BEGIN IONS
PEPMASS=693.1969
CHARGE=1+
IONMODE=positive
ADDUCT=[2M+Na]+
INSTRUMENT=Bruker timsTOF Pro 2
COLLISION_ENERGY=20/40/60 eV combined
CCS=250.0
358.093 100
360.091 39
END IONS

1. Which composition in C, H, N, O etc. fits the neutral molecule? C16H18ClN3O3
